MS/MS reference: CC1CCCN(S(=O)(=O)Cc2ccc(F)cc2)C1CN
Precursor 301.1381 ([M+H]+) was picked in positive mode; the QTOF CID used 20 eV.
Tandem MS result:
mz	height
109.0457	78
112.1133	32
127.1241	3
146.0644	100
175.0914	13
217.1707	4
220.1508	40
237.1771	28
301.1394	19
Collision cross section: 168.1
